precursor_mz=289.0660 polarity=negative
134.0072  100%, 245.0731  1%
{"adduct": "[M-H]-", "neutral_mass": "290.0725", "formula": "C14H14N2O3S", "smiles": "O=C(O)C1CCCN(C(=O)c2cnc3ccsc3c2)C1", "name": "(3S)-1-{thieno[3,2-b]pyridine-6-carbonyl}piperidine-3-carboxylic acid", "instrument": "Bruker timsTOF Pro 2", "collision_energy": "40 eV", "ccs": "176.9"}
